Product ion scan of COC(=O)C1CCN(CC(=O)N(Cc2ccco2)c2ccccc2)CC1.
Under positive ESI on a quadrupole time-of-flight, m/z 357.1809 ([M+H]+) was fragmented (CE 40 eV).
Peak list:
abundant [> 30 %]	81.033 [C5H5O+]; 156.102 [C8H14NO2+]
less abundant [5–30 %]	113.060 [C6H9O2+]
low abundance [≤ 5 %]	96.081 [C6H10N+]; 124.076 [C7H10NO+]; 154.087 [C8H12NO2+]
Collision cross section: 189.1
